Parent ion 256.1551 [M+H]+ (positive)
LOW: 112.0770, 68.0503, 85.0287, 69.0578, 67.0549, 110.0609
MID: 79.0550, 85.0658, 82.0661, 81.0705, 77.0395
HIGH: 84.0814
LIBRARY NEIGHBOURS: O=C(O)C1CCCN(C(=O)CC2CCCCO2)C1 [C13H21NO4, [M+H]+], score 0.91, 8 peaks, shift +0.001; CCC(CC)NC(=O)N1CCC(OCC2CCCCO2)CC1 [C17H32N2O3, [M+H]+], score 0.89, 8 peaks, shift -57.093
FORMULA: C13H21NO4
RDBE: 4
SMILES: CC1(C(=O)O)CCN(C(=O)CC2CCCCO2)C1
NAME: 3-methyl-1-[2-(oxan-2-yl)acetyl]pyrrolidine-3-carboxylic acid
INSTRUMENT: Bruker timsTOF Pro 2
COLLISION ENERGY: 60 eV
CCS: 156.9
